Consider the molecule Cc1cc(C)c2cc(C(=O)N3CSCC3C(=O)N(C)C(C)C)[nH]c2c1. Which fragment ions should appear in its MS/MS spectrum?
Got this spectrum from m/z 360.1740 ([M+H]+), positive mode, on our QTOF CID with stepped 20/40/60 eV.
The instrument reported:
144.0819;55, 149.0955;10, 172.0740;83 = C11H10NO+, 172.0781;70 = C8H14NOS+, 187.1038;10, 259.0946;100, 320.1847;10
